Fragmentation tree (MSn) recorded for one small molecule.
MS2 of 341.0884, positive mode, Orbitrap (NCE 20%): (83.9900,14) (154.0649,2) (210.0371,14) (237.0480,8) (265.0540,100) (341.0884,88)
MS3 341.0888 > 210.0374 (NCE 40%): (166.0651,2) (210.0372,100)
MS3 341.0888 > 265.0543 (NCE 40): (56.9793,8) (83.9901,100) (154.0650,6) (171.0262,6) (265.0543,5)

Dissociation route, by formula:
C17H17N4S2+ -(C3H8S)-> C14H9N4S+
Q: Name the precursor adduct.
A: [M+H]+
Q: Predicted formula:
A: C17H16N4S2
Q: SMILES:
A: c12nnc(CSCCC)n1nc(-c1cccc3ccccc13)s2
